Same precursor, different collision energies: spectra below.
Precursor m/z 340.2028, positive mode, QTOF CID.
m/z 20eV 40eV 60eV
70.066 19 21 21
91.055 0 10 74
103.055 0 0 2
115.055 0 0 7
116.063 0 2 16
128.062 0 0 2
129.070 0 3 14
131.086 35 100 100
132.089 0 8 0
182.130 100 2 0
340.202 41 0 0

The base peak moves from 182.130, C9H16N3O+, at the lowest energy to 131.086, C10H11+, at the highest.
Ion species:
[M+H]+
Which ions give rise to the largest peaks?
182.130 C9H16N3O+; 131.086 C10H11+; 129.070 C10H9+; 116.063 C9H8+; 91.055 C7H7+; 70.066 C4H8N+
What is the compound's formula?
C20H25N3O2
Give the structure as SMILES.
CC(C)c1nc(C2CCCN2C(=O)C2CCCc3ccccc32)no1
